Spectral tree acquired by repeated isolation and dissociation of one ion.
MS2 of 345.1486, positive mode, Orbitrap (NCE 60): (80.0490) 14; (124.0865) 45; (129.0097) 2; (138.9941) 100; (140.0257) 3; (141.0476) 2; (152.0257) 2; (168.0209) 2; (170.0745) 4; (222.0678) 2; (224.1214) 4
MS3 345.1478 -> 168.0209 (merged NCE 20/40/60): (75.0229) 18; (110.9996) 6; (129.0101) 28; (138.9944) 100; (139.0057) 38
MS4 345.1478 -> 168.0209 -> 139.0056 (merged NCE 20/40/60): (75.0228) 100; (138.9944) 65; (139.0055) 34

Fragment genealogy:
C18H22ClN4O+ -(C10H15N3)-> C8H7ClNO+
Give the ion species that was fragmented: [M+H]+. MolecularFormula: C18H21ClN4O. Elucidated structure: Cc1cc(N(C)C2CCN(C(=O)c3cccc(Cl)c3)CC2)ncn1.
